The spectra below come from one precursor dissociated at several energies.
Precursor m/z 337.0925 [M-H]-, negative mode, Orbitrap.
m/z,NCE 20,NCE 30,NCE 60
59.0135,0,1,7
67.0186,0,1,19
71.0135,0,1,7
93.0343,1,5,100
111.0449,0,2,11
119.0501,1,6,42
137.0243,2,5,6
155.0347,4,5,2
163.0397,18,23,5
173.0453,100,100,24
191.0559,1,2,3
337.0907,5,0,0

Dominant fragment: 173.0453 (C7H9O5-) at low energy, 93.0343 (C6H5O-) at high energy.
Formula: C16H18O8. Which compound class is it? Organooxygen compounds / Alcohols and polyols. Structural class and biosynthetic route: Shikimates and Phenylpropanoids; Phenylpropanoids (C6-C3). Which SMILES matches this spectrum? O=C(C=Cc1ccc(O)cc1)OC1C(O)CC(O)(C(=O)O)CC1O. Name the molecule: 4-p-Coumaroylquinic acid.
